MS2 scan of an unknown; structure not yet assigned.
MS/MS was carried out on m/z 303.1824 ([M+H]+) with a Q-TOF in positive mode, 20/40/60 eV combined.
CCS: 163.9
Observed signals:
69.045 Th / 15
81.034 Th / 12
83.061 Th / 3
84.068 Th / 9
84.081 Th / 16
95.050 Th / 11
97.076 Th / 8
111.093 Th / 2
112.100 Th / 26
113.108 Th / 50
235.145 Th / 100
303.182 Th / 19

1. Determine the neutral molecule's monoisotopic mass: 302.1743
2. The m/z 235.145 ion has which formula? C13H19N2O2+
3. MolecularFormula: C16H22N4O2
4. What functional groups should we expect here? amide, tertiary amine, piperazine, furan, imidazole
5. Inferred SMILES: CCN1CCN(C(=O)CCc2ccoc2)CC1c1ncc[nH]1
